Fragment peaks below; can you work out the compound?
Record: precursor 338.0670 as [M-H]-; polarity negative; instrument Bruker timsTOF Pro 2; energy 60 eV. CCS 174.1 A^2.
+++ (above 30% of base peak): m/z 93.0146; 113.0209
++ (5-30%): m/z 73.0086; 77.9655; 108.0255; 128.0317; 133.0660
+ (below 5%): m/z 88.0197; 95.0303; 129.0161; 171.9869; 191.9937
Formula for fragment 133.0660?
C9H9O-
From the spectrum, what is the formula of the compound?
C16H15F2NO3S
Total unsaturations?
9
Groups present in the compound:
sulfonamide; benzene ring; aryl fluoride
Structure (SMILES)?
O=S(=O)(NCC1CCOc2ccccc21)c1cc(F)ccc1F
